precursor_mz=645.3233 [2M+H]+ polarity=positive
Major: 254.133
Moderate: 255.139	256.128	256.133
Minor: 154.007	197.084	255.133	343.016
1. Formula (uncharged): C14H22N6OS
2. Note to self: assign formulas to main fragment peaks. 254.133 C12H20N3OS+
3. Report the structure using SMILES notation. CCCc1nc(NC(=O)N(C)CCn2cnnc2)sc1CC
4. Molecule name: 3-(5-ethyl-4-propyl-1,3-thiazol-2-yl)-1-methyl-1-[2-(4H-1,2,4-triazol-4-yl)ethyl]urea
5. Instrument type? Bruker timsTOF Pro 2
6. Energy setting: 60 eV
7. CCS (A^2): 235.7
